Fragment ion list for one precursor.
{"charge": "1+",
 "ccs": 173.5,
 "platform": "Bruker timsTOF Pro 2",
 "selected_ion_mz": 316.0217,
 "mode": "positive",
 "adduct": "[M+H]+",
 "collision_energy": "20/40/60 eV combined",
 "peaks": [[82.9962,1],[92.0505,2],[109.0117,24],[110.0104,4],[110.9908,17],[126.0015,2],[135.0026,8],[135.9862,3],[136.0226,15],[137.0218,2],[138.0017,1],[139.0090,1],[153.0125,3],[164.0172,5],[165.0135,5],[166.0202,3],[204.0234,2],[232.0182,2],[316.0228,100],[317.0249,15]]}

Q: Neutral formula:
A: C14H9N3O2S2
Q: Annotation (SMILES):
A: O=c1c2sccc2ncn1Cc1cc(-c2cccs2)on1
